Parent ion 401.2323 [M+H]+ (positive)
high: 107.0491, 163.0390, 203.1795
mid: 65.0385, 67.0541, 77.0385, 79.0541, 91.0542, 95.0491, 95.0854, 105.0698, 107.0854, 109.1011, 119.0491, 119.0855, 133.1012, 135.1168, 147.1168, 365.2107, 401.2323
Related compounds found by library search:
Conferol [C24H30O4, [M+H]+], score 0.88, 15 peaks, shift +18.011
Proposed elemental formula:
C24H32O5
Precursor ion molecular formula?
C24H33O5+
Which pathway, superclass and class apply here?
Shikimates and Phenylpropanoids > Coumarins
Which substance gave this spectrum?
7-[(2,6-dihydroxy-2,5,5,8a-tetramethyl-3,4,4a,6,7,8-hexahydro-1H-naphthalen-1-yl)methoxy]chromen-2-one
What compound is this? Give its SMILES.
CC1(O)CCC2C(C)(C)C(O)CCC2(C)C1COc1ccc2ccc(=O)oc2c1
Occurrence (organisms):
Ferula assa-foetida, Ferula sinaica and 10 more
Instrument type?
Orbitrap ID-X, MSn scans merged into one pseudo-MS2
CE:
NCE 20/30/40/60 merged
